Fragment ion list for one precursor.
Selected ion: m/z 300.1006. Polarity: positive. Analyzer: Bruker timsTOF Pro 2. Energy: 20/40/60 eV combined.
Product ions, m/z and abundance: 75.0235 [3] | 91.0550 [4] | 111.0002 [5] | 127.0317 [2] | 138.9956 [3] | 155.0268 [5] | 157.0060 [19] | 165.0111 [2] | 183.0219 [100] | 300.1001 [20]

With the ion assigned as [M+H]+, the free molecule has mass 300.1006 - 1.0073 = 299.0933.
formula_candidates=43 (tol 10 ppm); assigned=C14H18ClNO4; error=+3.0 ppm; rdbe=6
Subformula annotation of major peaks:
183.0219 C9H8ClO2+, loss of C5H11NO2
157.0060 C7H6ClO2+, loss of C7H13NO2
155.0268 C8H8ClO+, loss of C6H11NO3
111.0002 C6H4Cl+, loss of C8H15NO4
91.0550 C7H7+, loss of C7H12ClNO4; benzyl/tropylium
The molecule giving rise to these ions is OCC1CN(Cc2cc3c(cc2Cl)OCCO3)CC1O (C14H18ClNO4).
